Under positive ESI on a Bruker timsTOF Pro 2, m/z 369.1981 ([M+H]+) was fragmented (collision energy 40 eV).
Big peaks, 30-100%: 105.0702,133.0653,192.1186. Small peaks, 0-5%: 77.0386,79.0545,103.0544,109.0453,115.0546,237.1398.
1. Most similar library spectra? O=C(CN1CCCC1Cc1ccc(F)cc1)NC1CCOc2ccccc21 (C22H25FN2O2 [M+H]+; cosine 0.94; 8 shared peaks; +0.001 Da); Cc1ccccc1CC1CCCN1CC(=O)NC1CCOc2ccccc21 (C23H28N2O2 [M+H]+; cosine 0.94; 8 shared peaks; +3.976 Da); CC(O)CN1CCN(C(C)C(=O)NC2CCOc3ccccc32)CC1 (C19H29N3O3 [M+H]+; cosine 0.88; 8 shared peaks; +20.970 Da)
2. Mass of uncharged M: 368.1900
3. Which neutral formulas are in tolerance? C19H26F2N2O3 (-0.9 ppm), C22H25FN2O2 (+2.2 ppm), C12H29N6O5P (-7.8 ppm), C20H24F4N2 (+8.9 ppm); 53 CHNOPSFCl formulas within 10 ppm
4. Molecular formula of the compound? C22H25FN2O2
5. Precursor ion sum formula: C22H26FN2O2+
6. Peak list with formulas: 192.1186 C12H15FN+, 133.0653 C9H9O+, 105.0702 C8H9+
7. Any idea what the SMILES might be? C1CC(Cc2cccc(F)c2)N(CC(=O)NC2CCOc3ccccc32)C1
